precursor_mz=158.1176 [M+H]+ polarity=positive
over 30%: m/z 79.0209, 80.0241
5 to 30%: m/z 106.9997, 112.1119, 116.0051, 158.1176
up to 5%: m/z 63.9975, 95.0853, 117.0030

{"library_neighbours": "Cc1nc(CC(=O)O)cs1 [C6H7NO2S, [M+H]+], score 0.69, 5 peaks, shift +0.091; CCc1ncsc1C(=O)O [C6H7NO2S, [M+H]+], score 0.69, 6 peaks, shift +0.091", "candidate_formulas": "C8H15NO2 (+0.3 ppm)", "formula": "C8H15NO2", "instrument": "Orbitrap ID-X", "collision_energy": "NCE 15"}
